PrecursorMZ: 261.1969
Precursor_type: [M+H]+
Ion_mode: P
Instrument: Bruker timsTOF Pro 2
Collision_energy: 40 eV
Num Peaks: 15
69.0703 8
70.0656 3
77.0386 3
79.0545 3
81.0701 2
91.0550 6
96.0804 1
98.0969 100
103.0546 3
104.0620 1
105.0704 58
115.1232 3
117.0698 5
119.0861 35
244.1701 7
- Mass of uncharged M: 260.1889
- Neutral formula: C16H24N2O
- Rings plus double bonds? 6
- What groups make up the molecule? amide; secondary amine; benzene ring; piperidine
- Compound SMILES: Cc1ccccc1CCC(=O)NC1CNCCC1C
